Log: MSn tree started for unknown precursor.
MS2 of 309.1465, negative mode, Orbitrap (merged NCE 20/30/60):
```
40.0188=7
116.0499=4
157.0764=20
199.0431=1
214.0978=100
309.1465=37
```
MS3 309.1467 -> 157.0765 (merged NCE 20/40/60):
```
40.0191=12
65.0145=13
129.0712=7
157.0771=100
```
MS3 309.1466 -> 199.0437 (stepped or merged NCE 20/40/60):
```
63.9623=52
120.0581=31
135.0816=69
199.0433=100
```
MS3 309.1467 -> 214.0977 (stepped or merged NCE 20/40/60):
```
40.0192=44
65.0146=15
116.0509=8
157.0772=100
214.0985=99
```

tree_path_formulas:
C16H17N6O- -(C6H8N4O)-> C10H9N2-
C16H17N6O- -(C4H5N3)-> C12H12N3O-
adduct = [M-H]-
formula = C16H18N6O
smiles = Cc1ccc(-c2cc(C(=O)N(C)Cc3n[nH]c(C)n3)[nH]n2)cc1
